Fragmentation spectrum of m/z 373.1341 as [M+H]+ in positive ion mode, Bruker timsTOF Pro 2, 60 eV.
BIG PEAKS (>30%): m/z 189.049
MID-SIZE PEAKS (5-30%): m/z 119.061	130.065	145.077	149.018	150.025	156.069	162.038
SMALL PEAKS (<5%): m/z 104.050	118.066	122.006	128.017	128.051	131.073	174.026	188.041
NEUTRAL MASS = 372.1256
FORMULA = C18H20N4O3S
GROUPS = amide; benzene ring; thiazole
SMILES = c1cccc(N(C(C)=O)c2nc(Cn3c(C(C)(C)C)noc3=O)cs2)c1
